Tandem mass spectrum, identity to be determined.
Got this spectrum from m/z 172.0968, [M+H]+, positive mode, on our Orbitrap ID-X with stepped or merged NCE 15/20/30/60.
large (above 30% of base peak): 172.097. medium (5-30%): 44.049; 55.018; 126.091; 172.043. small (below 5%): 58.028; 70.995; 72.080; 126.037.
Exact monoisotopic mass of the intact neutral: 171.0895. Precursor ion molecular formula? C8H14NO3+. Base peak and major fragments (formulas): 126.091 C7H12NO+, 58.028 C2H4NO+, 55.018 C3H3O+, 44.049 C2H6N+. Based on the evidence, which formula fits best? C8H13NO3. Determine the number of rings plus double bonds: 3. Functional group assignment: carboxylic acid; lactam. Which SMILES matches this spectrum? O=C1CCC(C)(C(=O)O)CN1C.
